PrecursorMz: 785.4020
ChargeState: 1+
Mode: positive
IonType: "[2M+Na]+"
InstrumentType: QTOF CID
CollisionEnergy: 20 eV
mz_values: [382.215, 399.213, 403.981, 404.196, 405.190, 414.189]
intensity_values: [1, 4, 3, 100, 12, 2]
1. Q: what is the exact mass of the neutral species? 381.2052
2. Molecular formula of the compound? C22H27N3O3
3. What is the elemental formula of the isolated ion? C44H54N6NaO6+
